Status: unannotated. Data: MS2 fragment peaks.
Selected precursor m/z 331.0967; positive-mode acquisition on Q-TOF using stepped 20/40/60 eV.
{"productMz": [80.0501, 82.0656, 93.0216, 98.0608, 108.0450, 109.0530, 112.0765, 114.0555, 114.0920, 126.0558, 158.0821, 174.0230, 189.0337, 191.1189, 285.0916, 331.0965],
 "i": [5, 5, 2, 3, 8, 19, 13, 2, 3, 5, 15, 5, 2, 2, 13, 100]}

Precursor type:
[M+H]+
Anyone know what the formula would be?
C13H18N2O6S
Annotated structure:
COCC1(C(=O)O)CCCN1S(=O)(=O)c1cncc(OC)c1
Annotated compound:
2-(methoxymethyl)-1-[(5-methoxypyridin-3-yl)sulfonyl]pyrrolidine-2-carboxylic acid
